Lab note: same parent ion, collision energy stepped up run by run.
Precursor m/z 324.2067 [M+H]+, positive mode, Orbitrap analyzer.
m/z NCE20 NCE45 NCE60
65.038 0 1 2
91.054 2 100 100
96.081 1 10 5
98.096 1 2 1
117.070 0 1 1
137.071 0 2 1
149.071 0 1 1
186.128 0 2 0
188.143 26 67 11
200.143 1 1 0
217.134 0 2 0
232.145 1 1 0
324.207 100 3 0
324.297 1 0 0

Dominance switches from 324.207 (C20H26N3O+) to 91.054 (C7H7+) across the collision energy range.
Q: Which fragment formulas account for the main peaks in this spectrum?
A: 188.143 C13H18N+, 91.054 C7H7+
Q: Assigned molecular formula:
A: C20H25N3O
Q: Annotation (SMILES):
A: c1ccccc1CN1CCC(Cn2nc(C3CC3)ccc2=O)CC1
